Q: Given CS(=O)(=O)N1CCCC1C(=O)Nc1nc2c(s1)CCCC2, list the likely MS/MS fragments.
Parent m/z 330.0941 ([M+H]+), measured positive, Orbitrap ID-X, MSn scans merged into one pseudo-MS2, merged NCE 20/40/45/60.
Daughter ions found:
43.054 22
68.049 22
70.065 999
70.995 26
77.039 22
78.985 53
79.054 78
100.022 23
113.042 24
127.032 112
148.042 719
155.064 469
181.043 21
330.094 643
